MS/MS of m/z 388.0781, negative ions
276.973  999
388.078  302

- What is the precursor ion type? [M-H]-
- Molecular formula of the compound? C17H20BrN5O
- Fragment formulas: 276.973 C10H6BrN4O-
- Annotation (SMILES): O=C(NCc1nc(-c2ccc(Br)cc2)n[nH]1)N1CC(CC2CC2)C1
- Instrument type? Bruker timsTOF Pro 2
- Collision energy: 20 eV
- CCS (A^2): 196.1
